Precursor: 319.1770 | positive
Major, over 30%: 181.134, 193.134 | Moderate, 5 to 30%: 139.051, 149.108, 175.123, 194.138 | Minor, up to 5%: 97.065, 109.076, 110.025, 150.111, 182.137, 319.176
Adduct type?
[M+H]+
Monoisotopic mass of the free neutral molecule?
318.1692
Which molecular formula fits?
C16H22N4O3
What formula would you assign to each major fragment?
193.134 C11H17N2O+, 181.134 C10H17N2O+, 175.123 C11H15N2+, 149.108 C9H13N2+, 139.051 C6H7N2O2+, 110.025 C5H4NO2+
Suggested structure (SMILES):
CCn1cc(C2OCCCC2CNC(=O)c2ncoc2C)cn1
Instrument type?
Bruker timsTOF Pro 2
Which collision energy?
20 eV
Collision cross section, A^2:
258.7
